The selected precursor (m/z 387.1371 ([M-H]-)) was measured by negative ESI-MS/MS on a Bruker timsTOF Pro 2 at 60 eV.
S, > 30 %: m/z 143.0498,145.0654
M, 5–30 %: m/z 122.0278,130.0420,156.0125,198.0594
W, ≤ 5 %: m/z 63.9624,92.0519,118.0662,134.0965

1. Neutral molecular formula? C20H24N2O4S
2. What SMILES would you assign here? CC(C)NS(=O)(=O)c1cccc(C(=O)NC2CCCc3c(O)cccc32)c1
